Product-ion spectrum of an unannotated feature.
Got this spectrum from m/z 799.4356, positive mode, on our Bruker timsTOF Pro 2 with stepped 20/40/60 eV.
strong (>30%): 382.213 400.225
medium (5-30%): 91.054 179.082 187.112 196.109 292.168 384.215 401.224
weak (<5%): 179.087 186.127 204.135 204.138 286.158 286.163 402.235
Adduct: [2M+H]+
Precursor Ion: C44H59N6O8+
Fragments: 400.225 C22H30N3O4+; 382.213 C22H28N3O3+; 91.054 C7H7+
Diagnostic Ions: 91.054 = benzyl/tropylium
Formula: C22H29N3O4
Smiles: CC1Cc2c(C(=O)N(Cc3ccccc3)CC3(O)CCOCC3)n[nH]c2C(C)O1
